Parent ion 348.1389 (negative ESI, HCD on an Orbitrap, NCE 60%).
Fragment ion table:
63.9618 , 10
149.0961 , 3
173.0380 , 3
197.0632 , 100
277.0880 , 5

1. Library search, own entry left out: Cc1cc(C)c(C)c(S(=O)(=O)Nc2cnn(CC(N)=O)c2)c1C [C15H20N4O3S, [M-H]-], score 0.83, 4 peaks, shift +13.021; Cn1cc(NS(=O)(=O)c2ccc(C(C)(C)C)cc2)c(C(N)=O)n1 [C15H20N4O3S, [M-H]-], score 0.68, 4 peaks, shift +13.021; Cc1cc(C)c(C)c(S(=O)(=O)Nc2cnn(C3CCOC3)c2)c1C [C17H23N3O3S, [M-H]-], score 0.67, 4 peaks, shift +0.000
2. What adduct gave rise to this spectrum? [M-H]-
3. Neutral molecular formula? C17H23N3O3S
4. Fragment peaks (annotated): 63.9618 O2S-
5. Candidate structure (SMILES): CC(C)(C)c1ccc(S(=O)(=O)Nc2cnn(C3CCOC3)c2)cc1
